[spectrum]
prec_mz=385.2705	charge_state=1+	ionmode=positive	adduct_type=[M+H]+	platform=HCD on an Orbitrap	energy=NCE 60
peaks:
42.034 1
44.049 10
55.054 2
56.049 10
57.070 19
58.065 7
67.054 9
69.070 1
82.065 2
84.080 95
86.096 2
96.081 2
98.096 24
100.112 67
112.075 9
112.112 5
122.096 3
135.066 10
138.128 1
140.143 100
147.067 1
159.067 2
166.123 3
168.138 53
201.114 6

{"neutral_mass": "384.2638", "precursor_ion": "C21H33N6O+", "fragments": "168.138 C10H18NO+; 140.143 C9H18N+; 100.112 C6H14N+; 98.096 C6H12N+; 84.080 C5H10N+; 57.070 C4H9+; 56.049 C3H6N+; 44.049 C2H6N+", "diagnostic_ions": "84.080 = tetrahydropyridinium (piperidine type), 57.070 = butyl cation", "formula": "C21H32N6O", "rdbe": "9", "groups": "amide; tertiary amine; aniline nitrogen; piperidine", "smiles": "CC(C)CN1CCCC(C(=O)NCC(Nc2ncnn3cccc23)C2CC2)C1"}
